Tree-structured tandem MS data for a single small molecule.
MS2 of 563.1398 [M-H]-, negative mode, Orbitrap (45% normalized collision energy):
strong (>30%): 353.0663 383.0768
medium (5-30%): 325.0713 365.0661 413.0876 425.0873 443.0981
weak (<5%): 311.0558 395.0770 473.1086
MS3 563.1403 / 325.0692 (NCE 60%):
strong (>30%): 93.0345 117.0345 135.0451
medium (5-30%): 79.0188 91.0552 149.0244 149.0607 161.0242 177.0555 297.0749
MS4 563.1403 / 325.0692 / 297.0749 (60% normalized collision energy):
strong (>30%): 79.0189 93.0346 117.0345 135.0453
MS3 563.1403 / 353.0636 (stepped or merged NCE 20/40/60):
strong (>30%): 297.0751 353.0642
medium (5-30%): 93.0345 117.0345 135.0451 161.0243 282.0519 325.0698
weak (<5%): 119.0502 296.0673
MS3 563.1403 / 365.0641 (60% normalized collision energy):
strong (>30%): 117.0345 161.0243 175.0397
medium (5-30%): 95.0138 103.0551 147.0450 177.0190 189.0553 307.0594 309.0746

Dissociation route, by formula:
C26H27O14-, minus C8H14O8 gives C18H13O6-, minus CO gives C17H13O5-
C26H27O14-, minus C6H14O7 gives C20H13O7-
1. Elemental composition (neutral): C26H28O14
2. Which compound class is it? Flavonoid glycosides
3. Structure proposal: O=c1cc(-c2ccc(O)cc2)oc2c(C3OC(CO)C(O)C(O)C3O)c(O)c(C3OCC(O)C(O)C3O)c(O)c12
4. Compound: Vicenin-1
